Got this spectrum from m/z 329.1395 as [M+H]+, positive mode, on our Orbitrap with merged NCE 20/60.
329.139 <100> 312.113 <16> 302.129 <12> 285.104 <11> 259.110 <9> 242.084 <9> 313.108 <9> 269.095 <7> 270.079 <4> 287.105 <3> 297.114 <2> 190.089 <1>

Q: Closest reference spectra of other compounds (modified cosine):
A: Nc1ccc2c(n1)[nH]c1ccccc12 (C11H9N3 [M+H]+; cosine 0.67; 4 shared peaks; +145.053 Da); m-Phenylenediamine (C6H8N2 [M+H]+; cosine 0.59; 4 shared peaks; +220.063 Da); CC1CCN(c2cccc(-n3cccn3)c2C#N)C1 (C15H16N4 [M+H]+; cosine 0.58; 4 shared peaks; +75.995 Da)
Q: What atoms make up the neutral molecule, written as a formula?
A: C20H16N4O
Q: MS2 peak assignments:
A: 313.108 C19H13N4O+, 312.113 C20H14N3O+
Q: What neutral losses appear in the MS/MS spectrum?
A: H3N (ammonia) to 312.113
Q: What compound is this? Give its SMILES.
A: COc1cccc(-c2cc(-c3ccccc3)nc3ncnc(N)c23)c1
